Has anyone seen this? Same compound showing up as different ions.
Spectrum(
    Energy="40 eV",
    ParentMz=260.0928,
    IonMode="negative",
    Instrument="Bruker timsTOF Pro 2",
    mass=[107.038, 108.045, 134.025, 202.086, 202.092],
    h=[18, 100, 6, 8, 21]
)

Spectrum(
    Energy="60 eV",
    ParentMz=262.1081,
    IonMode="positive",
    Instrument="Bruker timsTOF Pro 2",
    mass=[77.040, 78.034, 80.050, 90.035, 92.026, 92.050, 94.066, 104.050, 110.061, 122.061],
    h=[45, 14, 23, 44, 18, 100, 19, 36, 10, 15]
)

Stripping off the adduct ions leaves 261.1001 from 260.0928 as [M-H]-, 261.1008 from 262.1081 as [M+H]+.
What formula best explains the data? C14H15NO4. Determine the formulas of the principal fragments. from the [M-H]- precursor, 202.086 C12H12NO2-, 134.025 C7H4NO2-, 108.045 C6H6NO-, 107.038 C6H5NO-. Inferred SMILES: O=C(O)COc1cccc(NC(=O)C2CC=CC2)c1. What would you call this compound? 2-[3-(cyclopent-3-ene-1-amido)phenoxy]acetic acid.
